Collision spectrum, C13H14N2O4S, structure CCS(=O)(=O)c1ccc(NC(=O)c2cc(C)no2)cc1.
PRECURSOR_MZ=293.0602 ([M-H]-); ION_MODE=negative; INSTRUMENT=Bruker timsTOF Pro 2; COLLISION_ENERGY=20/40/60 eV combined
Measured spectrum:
208.0439 (1.00) 293.0607 (0.59)(C13H13N2O4S-) 115.0427 (0.22) 131.0374 (0.19) 179.0043 (0.09)(C8H5NO2S-) 200.0592 (0.09)(C11H8N2O2-) 184.0435 (0.05)(C8H10NO2S-) 155.0040 (0.04)(C6H5NO2S-)
Ion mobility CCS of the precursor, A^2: 169.3
